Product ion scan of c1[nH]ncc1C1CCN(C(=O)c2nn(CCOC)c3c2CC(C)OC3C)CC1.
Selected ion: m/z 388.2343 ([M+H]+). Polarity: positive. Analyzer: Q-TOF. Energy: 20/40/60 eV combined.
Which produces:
Tall (>30%)	237.125 [C12H17N2O3+],388.235 [C20H30N5O3+]
Medium (5-30%)	193.098 [C10H13N2O2+],135.056 [C7H7N2O+],179.082 [C9H11N2O2+]
